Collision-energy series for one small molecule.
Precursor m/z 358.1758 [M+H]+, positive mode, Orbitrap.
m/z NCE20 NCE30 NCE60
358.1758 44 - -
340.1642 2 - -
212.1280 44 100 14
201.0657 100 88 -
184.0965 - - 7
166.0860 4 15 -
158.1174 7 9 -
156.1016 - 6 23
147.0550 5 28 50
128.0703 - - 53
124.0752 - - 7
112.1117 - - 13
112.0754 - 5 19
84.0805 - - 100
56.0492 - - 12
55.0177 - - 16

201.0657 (C11H9N2O2+) dominates at low energy and 84.0805 (C5H10N+) at high energy.
Assign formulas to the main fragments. 212.1280 C11H18NO3+, 201.0657 C11H9N2O2+, 166.0860 C9H12NO2+, 156.1016 C8H14NO2+, 147.0550 C8H7N2O+, 128.0703 C6H10NO2+, 112.1117 C7H14N+, 112.0754 C6H10NO+
What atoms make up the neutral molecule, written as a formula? C19H23N3O4
Structure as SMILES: C(Cn1cnc2ccccc2c1=O)C(=O)N1CCCC(C(=O)OCC)C1
